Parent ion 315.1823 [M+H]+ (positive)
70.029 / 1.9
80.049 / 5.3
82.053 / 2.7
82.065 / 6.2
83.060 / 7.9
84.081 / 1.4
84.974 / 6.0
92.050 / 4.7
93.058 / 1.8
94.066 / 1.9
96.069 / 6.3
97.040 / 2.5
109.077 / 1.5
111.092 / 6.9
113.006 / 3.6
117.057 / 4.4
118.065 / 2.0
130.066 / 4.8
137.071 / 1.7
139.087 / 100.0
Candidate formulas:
C10H22N10S (+0.2 ppm), C12H25F3N4S (-0.6 ppm), C17H22N4O2 (+2.4 ppm), C9H27ClN8S (-5.6 ppm), C14H23F5N2 (-9.9 ppm); 28 CHNOPSFCl formulas within 10 ppm
Give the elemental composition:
C17H22N4O2
Key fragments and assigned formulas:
139.087 C7H11N2O+; 111.092 C6H11N2+; 96.069 C5H8N2+; 83.060 C4H7N2+; 82.065 C5H8N+
Connectivity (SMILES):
N1(CC(=O)N2CCCC2c2cccnc2)CCN(C2CC2)C1=O
Any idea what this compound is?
1-cyclopropyl-3-{2-oxo-2-[2-(pyridin-3-yl)pyrrolidin-1-yl]ethyl}imidazolidin-2-one
Instrument:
Bruker timsTOF Pro 2
Which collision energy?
60 eV
Collision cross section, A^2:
170.9
